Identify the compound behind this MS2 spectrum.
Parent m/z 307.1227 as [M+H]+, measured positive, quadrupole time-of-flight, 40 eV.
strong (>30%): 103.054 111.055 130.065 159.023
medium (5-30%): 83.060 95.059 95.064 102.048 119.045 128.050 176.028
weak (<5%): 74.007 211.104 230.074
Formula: C14H18N4O2S
Smiles: Cc1cnn(C)c1S(=O)(=O)NC1Cc2ccccc2C1N
